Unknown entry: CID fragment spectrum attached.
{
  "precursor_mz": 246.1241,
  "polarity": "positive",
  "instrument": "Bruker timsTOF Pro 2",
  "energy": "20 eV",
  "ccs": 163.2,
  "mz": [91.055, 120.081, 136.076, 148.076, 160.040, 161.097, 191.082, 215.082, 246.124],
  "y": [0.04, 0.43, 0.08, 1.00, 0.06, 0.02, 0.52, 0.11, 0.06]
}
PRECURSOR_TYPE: [M+H]+. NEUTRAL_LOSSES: CH5N (methylamine) to 215.082. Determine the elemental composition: C13H15N3O2. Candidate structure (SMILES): C#CCNC(=O)NCc1ccc(C(=O)NC)cc1.
